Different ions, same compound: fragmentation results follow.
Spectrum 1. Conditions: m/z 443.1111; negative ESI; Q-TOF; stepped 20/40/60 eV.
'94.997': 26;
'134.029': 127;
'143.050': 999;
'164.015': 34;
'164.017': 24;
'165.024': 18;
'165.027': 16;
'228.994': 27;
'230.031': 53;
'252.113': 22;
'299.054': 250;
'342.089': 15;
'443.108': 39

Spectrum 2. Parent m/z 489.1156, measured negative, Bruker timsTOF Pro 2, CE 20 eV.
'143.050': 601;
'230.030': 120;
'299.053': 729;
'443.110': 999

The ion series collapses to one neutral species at 444.1184 from 443.1111 as [M-H]-; 444.1174 from 489.1156 as [M+HCOO]-.
Composition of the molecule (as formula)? C22H24N2O4S2
Peak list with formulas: from the [M-H]- precursor, 230.031 C9H12NO2S2-, 143.050 C10H7O-, 134.029 C4H8NO2S-
Resolved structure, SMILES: C1CCCN1S(=O)(=O)c1ccc(CC(=O)NCCOc2ccc3ccccc3c2)s1
